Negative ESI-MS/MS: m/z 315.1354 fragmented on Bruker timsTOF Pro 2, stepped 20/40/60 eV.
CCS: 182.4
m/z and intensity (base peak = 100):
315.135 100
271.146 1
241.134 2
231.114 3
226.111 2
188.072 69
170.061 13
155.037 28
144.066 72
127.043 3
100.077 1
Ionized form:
[M-H]-
So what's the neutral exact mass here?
316.1423
Which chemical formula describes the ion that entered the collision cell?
C17H19N2O4-
Give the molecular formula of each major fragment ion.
231.114 C13H15N2O2-, 170.061 C11H8NO-, 144.066 C6H10NO3-
Which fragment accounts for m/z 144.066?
C6H10NO3-
Product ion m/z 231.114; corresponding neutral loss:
C4H4O2
Elemental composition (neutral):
C17H20N2O4
Sum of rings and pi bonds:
9
Groups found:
carboxylic acid, amide, benzene ring, indole, morpholine
Q: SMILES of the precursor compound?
Cn1cc(CC(=O)N2CCOC(CC(=O)O)C2)c2ccccc21
